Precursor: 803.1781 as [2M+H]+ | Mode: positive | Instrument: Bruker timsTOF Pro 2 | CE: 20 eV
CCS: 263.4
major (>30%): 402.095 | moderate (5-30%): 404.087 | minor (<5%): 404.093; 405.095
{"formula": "C19H19N3O3S2", "precursor_ion": "C38H39N6O6S4+"}
